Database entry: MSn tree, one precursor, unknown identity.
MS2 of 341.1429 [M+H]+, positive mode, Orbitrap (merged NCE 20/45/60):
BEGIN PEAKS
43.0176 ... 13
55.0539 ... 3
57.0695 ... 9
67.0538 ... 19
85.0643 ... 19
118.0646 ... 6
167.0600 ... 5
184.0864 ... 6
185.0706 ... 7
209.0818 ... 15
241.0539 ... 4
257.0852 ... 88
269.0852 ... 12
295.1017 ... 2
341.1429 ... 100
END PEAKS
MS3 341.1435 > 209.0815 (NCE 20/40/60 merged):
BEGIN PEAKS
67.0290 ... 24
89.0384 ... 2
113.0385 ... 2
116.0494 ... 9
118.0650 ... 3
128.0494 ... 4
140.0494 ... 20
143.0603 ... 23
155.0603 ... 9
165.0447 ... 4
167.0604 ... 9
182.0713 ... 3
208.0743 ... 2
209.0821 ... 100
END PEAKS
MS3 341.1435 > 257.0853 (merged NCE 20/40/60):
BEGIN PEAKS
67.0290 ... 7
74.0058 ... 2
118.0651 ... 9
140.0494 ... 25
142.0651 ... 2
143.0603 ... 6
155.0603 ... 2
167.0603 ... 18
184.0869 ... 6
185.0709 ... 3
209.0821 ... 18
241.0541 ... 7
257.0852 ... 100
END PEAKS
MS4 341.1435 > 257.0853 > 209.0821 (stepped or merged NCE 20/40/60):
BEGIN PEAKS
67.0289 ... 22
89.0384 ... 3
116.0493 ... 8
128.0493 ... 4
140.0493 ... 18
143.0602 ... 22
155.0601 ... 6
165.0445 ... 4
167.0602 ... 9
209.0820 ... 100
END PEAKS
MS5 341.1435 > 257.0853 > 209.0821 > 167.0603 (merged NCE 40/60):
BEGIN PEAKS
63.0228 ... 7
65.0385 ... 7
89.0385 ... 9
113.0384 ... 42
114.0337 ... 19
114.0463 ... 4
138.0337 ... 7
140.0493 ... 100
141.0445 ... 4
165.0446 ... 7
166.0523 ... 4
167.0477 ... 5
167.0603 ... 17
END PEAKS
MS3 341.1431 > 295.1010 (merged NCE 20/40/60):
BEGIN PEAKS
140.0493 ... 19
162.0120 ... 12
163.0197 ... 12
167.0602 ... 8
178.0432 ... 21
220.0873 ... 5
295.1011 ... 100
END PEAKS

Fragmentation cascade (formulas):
C18H21N4OS+ -(C6H12OS)-> C12H9N4+
C18H21N4OS+ -(C5H8O)-> C13H13N4S+ -(CH4S)-> C12H9N4+ -(CH2N2)-> C11H7N2+
C18H21N4OS+ -(C2H6O)-> C16H15N4S+
{"formula": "C18H20N4OS", "smiles": "c1(-c2nc(SC)nc(NCC3CCCO3)c2C#N)ccc(C)cc1"}
